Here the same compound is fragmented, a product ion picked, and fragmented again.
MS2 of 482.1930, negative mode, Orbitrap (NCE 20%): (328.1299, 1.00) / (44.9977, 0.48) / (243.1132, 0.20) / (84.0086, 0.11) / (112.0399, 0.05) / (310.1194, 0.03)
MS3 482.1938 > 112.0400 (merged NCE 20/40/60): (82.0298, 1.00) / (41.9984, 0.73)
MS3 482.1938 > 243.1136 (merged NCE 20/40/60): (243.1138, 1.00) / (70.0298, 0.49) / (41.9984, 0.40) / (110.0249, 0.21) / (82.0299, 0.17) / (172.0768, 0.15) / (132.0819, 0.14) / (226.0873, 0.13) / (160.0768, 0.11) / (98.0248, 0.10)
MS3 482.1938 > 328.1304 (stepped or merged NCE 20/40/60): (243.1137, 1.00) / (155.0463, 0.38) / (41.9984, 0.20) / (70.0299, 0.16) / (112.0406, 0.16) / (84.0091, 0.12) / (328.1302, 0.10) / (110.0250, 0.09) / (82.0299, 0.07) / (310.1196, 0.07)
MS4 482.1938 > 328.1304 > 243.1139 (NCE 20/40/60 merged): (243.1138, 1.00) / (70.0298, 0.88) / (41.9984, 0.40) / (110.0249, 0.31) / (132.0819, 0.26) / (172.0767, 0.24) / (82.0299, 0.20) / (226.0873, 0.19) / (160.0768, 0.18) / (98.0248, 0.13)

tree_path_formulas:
C25H28N3O7- -(C20H22N2O5)-> C5H6NO2-
C25H28N3O7- -(C11H13NO5)-> C14H15N2O2-
C25H28N3O7- -(C8H10O3)-> C17H18N3O4- -(C3H3NO2)-> C14H15N2O2-
adduct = [M+HCOO]-
formula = C24H27N3O5
smiles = O=C(NCC(=O)N1CCc2ccccc2C1)C1CC(O)CN1C(=O)OCc1ccccc1
